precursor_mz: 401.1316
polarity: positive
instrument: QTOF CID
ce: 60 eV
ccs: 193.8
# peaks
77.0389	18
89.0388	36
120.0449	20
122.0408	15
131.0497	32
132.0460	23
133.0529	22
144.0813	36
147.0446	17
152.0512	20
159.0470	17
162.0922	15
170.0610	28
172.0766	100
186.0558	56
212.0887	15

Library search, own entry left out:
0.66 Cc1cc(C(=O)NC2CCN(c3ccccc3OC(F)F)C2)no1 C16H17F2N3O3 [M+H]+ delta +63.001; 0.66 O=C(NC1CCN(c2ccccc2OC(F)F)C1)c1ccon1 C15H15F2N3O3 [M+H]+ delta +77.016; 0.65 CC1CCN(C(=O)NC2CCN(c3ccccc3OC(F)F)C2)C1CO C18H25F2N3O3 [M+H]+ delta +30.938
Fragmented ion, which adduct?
[M+H]+
Candidate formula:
C21H18F2N2O4
Identify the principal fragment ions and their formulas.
212.0887 C11H12F2NO+; 144.0813 C10H10N+; 120.0449 C7H6NO+; 89.0388 C7H5+; 77.0389 C6H5+
2D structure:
O=C(NC1CCN(c2ccccc2OC(F)F)C1)c1cc(=O)c2ccccc2o1
